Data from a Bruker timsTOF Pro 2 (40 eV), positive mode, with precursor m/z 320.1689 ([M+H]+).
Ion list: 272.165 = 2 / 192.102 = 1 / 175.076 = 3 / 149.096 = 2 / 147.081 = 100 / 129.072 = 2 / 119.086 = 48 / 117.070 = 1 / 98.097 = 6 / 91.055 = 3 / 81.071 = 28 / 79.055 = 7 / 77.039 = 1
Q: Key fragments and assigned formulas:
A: 147.081 C10H11O+; 119.086 C9H11+; 81.071 C6H9+
Q: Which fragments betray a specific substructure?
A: 91.055 = benzyl/tropylium
Q: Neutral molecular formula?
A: C18H25NO2S
Q: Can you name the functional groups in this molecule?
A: amide, thioether, benzene ring
Q: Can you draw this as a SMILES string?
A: CSC1CCCC(NC(=O)C2Cc3cc(C)c(C)cc3O2)C1
